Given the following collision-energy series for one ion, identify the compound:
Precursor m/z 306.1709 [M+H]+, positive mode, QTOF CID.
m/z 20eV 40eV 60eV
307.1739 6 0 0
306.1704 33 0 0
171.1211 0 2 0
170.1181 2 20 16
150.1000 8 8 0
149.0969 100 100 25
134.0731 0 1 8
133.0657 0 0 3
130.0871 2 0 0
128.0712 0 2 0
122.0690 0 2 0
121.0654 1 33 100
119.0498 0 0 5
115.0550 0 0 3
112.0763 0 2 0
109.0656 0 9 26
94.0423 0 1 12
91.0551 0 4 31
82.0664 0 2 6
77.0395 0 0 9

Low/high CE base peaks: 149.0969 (C10H13O+) / 121.0654 (C8H9O+).
- Chemical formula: C17H23NO4
- Elucidated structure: COc1ccc(C(C)(C)C(=O)N2CCC(C(=O)O)CC2)cc1
